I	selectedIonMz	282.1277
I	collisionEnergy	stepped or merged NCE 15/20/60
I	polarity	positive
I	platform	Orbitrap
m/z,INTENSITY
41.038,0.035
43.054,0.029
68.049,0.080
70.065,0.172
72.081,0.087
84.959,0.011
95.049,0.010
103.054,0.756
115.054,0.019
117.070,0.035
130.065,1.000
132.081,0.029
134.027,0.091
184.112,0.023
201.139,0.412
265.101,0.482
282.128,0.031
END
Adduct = [M+H]+
Formula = C13H19N3O2S
Smiles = NC1c2ccccc2CC1NS(=O)(=O)N1CCCC1
